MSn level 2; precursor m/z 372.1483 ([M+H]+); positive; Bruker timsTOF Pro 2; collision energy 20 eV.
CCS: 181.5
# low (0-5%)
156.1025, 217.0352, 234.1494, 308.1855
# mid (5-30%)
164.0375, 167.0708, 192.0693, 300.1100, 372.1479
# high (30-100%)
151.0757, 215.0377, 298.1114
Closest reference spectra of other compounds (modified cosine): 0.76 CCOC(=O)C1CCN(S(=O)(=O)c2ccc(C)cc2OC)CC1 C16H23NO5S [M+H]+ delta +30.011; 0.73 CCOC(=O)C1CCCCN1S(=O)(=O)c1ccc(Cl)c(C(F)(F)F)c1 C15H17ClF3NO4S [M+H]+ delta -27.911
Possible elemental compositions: C17H25NO6S (+2.1 ppm), C13H25NO11 (-4.7 ppm), C16H28Cl2FNO3 (-5.4 ppm), C21H25NOS2 (+8.8 ppm); 78 CHNOPSFCl formulas within 10 ppm
Molecular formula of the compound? C17H25NO6S
For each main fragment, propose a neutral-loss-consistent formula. 298.1114 C14H20NO4S+, 215.0377 C9H11O4S+, 192.0693 C7H14NO3S+, 164.0375 C5H10NO3S+, 151.0757 C9H11O2+
2D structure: CCOC(=O)C1CCCCN1S(=O)(=O)c1cc(OC)c(OC)cc1C
What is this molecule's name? ethyl 1-(4,5-dimethoxy-2-methylbenzenesulfonyl)piperidine-2-carboxylate
